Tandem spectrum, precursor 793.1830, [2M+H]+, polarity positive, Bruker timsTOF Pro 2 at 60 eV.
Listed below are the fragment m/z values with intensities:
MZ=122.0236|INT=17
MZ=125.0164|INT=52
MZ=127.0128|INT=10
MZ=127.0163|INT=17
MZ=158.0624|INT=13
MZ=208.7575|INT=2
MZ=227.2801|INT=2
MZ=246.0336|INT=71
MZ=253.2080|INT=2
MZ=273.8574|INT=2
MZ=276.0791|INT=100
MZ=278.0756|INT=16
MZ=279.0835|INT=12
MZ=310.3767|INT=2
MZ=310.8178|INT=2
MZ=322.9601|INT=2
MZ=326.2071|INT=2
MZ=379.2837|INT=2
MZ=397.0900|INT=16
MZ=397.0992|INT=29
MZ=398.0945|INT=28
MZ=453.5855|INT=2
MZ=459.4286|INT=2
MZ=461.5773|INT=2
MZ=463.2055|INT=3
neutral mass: 396.0877
formula: C21H17ClN2O4
groups: amide, benzene ring, pyridine, aryl chloride
name: 1-[(2-chlorophenyl)methyl]-N-(2,3-dihydro-1,4-benzodioxin-5-yl)-6-oxo-1,6-dihydropyridine-3-carboxamide
smiles: O=C(Nc1cccc2c1OCCO2)c1ccc(=O)n(Cc2ccccc2Cl)c1
